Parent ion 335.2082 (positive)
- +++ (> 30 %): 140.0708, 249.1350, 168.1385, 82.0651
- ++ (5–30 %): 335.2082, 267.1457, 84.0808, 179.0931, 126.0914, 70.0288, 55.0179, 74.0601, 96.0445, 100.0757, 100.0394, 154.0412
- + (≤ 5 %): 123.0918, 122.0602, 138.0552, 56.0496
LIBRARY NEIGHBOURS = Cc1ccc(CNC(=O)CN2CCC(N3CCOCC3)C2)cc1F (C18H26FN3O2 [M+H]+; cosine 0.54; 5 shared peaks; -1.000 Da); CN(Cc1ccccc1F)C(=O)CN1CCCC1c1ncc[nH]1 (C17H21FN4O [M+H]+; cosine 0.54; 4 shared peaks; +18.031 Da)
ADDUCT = [M+H]+
FORMULA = C17H26N4O3
SMILES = O=C(c1cn(C2CCC2O)nn1)N1CCC(OC2CCCC2)CC1
INSTRUMENT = Orbitrap ID-X
COLLISION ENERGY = NCE 20%
